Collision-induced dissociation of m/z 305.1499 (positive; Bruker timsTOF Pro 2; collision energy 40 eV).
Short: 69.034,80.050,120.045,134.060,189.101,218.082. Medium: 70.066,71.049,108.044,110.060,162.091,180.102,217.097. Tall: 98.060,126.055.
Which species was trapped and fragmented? [M+H]+. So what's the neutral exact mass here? 304.1423. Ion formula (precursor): C16H21N2O4+. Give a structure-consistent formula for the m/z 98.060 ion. C5H8NO+. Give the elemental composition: C16H20N2O4. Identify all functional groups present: amide, lactam, benzene ring. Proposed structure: O=C1CC(C(=O)Nc2ccccc2OC2CCOC2)CCN1.
